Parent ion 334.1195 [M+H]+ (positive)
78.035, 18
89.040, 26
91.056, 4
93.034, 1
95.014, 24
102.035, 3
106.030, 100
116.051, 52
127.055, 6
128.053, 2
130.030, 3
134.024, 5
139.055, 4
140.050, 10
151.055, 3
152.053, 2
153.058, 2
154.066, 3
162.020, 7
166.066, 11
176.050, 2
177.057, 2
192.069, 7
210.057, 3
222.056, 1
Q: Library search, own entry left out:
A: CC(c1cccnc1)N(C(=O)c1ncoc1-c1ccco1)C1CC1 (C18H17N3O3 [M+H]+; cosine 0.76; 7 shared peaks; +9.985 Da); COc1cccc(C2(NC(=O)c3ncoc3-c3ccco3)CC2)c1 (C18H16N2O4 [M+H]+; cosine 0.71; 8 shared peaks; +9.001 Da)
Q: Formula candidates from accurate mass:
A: C13H20ClF4NO2 (+1.1 ppm), C19H15N3O3 (+2.6 ppm), C17H17F2N3S (+3.3 ppm), C10H21ClFN3O6 (+5.8 ppm); 71 CHNOPSFCl formulas within 10 ppm
Q: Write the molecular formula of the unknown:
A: C19H15N3O3
Q: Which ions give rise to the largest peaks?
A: 192.069 C13H8N2+, 116.051 C8H6N+, 106.030 C6H4NO+, 89.040 C7H5+, 78.035 C5H4N+
Q: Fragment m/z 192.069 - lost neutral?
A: C6H8NO3
Q: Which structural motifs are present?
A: amide; nitrile; benzene ring; furan
Q: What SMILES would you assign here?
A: C=CCN(Cc1ccc(C#N)cc1)C(=O)c1ncoc1-c1ccco1
Q: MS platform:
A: Bruker timsTOF Pro 2
Q: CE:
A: 60 eV
Q: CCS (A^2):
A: 180.2
